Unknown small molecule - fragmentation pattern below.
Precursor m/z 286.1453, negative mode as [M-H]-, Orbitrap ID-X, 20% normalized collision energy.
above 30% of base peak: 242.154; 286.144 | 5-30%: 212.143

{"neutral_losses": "CO2 (carbon dioxide) to 242.154", "formula": "C17H21NO3", "smiles": "CCc1cccc2c3c([nH]c12)C(CC)(CC(=O)O)OCC3", "name": "etodolac"}
